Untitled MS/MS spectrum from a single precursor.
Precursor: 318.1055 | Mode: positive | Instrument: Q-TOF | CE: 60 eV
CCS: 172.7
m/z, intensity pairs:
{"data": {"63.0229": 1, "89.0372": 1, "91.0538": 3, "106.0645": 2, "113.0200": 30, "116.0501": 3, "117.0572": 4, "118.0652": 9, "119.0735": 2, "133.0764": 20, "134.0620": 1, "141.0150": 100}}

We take [M+H]+, so the intact neutral weighs 318.1055 - 1.0073 = 317.0982 Da.
For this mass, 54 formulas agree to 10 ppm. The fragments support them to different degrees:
C9H13F2N9S -0.1 ppm, 100%
C11H19N5O2S2 +0.7 ppm, 100%
C11H11N9O3 -0.8 ppm, 100%
C16H13F2N3O2 +2.0 ppm, 100%
C10H15N5O7 +3.4 ppm, 100%
Fragment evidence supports C16H13F2N3O2 and C11H11N9O3 equally; accepted formula C16H13F2N3O2 at +2.0 ppm with RDBE 11.
Candidate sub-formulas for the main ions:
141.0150 C7H3F2O+, loss of C9H11N3O
133.0764 C8H9N2+, loss of C8H5F2NO2
118.0652 C8H8N+, loss of C8H6F2N2O2
117.0572 C8H7N+, loss of C8H7F2N2O2
113.0200 C6H3F2+, loss of C10H11N3O2
It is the C16H13F2N3O2 compound drawn as C1Cc2cc(NC(=O)c3c(F)cccc3F)ccc2N1C(N)=O.
